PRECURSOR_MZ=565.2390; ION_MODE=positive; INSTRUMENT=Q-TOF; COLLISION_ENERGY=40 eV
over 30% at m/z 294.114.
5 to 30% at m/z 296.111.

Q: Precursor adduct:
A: [2M+Na]+
Q: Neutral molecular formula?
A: C13H21NO3S
Q: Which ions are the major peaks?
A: 294.114 C13H21NNaO3S+
